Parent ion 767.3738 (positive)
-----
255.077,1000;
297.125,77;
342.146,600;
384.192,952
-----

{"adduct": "[2M+H]+", "neutral_mass": "383.1845", "formula": "C21H25N3O4", "smiles": "n1cc(C(=O)Nc2ccc(C)c(C(=O)N3CCOCC3)c2)ccc1OC(C)C", "instrument": "Bruker timsTOF Pro 2", "collision_energy": "stepped 20/40/60 eV", "ccs": "279.9"}
